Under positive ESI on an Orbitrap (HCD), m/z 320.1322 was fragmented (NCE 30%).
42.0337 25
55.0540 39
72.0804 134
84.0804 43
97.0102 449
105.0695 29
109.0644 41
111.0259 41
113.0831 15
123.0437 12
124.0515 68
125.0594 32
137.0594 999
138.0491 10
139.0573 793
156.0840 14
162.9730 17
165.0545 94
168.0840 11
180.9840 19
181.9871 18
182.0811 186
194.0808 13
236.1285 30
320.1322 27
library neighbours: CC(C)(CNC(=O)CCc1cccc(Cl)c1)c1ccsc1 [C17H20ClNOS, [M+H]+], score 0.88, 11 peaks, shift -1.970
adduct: [M+H]+
formula: C17H21NO3S
precursor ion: C17H22NO3S+
name: 2-(4-methoxyphenoxy)-N-[2-methyl-2-(thiophen-3-yl)propyl]acetamide
smiles: COc1ccc(OCC(=O)NCC(C)(C)c2ccsc2)cc1
